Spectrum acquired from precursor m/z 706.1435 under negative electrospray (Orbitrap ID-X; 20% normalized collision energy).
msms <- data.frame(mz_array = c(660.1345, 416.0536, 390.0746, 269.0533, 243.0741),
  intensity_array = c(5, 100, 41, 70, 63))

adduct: [M+HCOO]-
formula: C32H23ClF3N7O4
groups: amide; urea; benzene ring; pyridine; trifluoromethyl; aryl chloride
smiles: c1ccc(C(=O)Nc2ccc(-c3noc(-c4cccc(NC(=O)Nc5ccc(NC(=O)C6CC6)c(C(F)(F)F)c5)c4)n3)c(Cl)c2)cn1
name: EGFR-IN-8
